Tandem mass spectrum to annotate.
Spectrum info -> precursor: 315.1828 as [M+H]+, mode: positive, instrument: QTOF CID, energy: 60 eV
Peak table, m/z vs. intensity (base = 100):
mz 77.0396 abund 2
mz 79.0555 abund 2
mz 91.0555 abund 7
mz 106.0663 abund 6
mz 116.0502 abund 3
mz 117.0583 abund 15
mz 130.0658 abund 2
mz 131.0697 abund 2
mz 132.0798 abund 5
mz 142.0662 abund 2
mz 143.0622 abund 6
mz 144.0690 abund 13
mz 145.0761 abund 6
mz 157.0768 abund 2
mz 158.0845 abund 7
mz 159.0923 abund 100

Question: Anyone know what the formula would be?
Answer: C17H22N4O2
Question: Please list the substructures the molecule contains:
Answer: amide, lactam, benzene ring, imidazole
Question: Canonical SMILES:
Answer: Cc1ccc2c(c1)nc(CNC(=O)C1(C)CCC(=O)NC1)n2C
